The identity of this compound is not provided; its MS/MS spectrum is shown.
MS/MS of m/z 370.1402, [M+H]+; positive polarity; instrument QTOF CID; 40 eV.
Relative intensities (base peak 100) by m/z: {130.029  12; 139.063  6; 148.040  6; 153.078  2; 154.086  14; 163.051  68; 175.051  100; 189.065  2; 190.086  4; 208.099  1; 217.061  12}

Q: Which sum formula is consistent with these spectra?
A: C19H19N3O5
Q: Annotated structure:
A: COc1ccc(OC)c(NC(=O)CCn2[nH]c(=O)c3ccccc3c2=O)c1
Q: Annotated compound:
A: N-(2,5-dimethoxyphenyl)-3-(1,4-dioxo-1,2,3,4-tetrahydrophthalazin-2-yl)propanamide
